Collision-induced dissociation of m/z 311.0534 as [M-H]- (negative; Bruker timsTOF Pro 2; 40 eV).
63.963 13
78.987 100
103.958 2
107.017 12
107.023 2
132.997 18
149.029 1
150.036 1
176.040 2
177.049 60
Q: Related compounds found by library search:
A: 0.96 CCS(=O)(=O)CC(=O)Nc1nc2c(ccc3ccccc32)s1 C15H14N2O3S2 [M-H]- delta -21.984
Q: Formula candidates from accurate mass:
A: C13H13F5OS (-0.2 ppm), C6H13F4N4O4P (-1.2 ppm), C13H16N2O3S2 (+1.4 ppm); 74 CHNOPSFCl formulas within 10 ppm
Q: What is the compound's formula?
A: C13H16N2O3S2
Q: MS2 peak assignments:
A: 177.049 C9H9N2S-, 132.997 C4H5O3S-, 78.987 CH3O2S-
Q: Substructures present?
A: amide, sulfone, benzene ring, thiazole
Q: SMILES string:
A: CCS(=O)(=O)CC(=O)Nc1nc2c(C)ccc(C)c2s1
Q: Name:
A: N-(4,7-dimethyl-1,3-benzothiazol-2-yl)-2-(ethanesulfonyl)acetamide
